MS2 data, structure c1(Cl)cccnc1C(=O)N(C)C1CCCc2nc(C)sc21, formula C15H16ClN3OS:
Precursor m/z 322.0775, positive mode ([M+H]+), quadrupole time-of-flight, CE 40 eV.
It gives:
[77.039/58 | 94.065/35 = C6H8N+ | 111.027/446 = C6H7S+ | 111.995/357 = C5H3ClN+ | 118.066/43 | 139.990/109 = C6H3ClNO+ | 152.054/999 = C8H10NS+ | 153.022/84 = C7H6ClN2+ | 167.064/83 = C8H11N2S+]
CCS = 171.1
